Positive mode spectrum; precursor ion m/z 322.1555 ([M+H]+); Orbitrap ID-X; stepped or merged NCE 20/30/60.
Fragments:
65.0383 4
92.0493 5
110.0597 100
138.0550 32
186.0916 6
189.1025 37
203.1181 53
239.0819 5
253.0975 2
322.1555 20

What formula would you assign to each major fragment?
203.1181 C12H15N2O+, 189.1025 C11H13N2O+, 186.0916 C12H12NO+, 110.0597 C6H8NO+, 92.0493 C6H6N+, 65.0383 C5H5+
Loss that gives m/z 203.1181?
C7H5NO
Which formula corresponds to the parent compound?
C19H19N3O2
Total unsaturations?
12
Write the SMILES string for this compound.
Cc1ccc(C(=O)N2CCCCC2c2nc3ccccc3o2)nc1
